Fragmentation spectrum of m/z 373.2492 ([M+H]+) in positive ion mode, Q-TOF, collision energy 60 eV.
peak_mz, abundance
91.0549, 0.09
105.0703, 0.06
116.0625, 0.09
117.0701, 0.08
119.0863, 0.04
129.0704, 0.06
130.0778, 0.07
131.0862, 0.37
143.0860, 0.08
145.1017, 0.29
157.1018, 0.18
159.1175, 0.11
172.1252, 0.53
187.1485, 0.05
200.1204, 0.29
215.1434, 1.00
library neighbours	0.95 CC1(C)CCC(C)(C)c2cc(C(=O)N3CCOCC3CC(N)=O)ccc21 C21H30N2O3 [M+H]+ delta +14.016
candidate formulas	C22H32N2O3 (+1.7 ppm), C20H34F2N2S (+2.3 ppm), C14H33FN4O6 (+9.4 ppm); 30 CHNOPSFCl formulas within 10 ppm
formula	C22H32N2O3
fragments	215.1434 C15H19O+; 200.1204 C14H16O+; 172.1252 C13H16+; 159.1175 C12H15+; 157.1018 C12H13+; 145.1017 C11H13+; 131.0862 C10H11+; 116.0625 C9H8+
groups	amide, benzene ring, morpholine
smiles	CC(=O)NCC1CN(C(=O)c2ccc3c(c2)C(C)(C)CCC3(C)C)CCO1
